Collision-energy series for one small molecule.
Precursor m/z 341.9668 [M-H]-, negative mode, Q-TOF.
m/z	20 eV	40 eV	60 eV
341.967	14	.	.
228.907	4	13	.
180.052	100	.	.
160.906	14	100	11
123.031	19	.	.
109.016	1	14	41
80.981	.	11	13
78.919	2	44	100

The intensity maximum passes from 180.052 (C6H6N5O2-) at low energy to 78.919 (Br-) at high energy.
{"fragments": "180.052 C6H6N5O2-, 160.906 C4H2BrS-, 123.031 C4H3N4O-, 109.016 C3HN4O-, 80.981 C4HS-, 78.919 Br-", "formula": "C10H10BrN5O2S", "smiles": "CNC(=O)Cn1cnc(NC(=O)c2ccc(Br)s2)n1", "name": "5-bromo-N-{1-[(methylcarbamoyl)methyl]-1H-1,2,4-triazol-3-yl}thiophene-2-carboxamide"}
